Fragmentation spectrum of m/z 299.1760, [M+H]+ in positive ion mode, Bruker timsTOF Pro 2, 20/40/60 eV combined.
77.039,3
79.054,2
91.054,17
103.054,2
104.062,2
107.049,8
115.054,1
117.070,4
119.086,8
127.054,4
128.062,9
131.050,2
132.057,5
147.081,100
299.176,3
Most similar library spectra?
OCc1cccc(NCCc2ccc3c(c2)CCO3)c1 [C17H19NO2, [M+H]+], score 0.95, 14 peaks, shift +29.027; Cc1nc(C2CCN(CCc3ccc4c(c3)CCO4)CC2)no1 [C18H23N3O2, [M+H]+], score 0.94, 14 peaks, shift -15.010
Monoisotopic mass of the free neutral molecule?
298.1681
Assigned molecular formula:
C18H22N2O2
Fragmentation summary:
147.081 C10H11O+; 128.062 C10H8+; 91.054 C7H7+
Which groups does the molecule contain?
amide; nitrile; benzene ring
In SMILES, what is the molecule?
N#CC1(C(=O)NCCc2ccc3c(c2)CCO3)CCCCC1
Molecule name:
1-cyano-N-[2-(2,3-dihydro-1-benzofuran-5-yl)ethyl]cyclohexane-1-carboxamide
